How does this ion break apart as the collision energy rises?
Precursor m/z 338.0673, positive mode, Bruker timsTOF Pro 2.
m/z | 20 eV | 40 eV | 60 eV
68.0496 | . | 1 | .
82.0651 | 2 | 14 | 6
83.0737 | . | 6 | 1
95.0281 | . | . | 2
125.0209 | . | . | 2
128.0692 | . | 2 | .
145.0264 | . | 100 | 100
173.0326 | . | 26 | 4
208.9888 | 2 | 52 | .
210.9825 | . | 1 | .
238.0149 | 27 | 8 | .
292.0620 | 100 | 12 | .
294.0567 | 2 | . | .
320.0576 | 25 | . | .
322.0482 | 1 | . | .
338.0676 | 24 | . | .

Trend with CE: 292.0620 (C12H13F3NO2S+) dominant early, 145.0264 (C7H4F3+) dominant late.
adduct	[M+H]+
formula	C13H14F3NO4S
smiles	O=C(O)C1CCN(S(=O)(=O)c2cccc(C(F)(F)F)c2)CC1
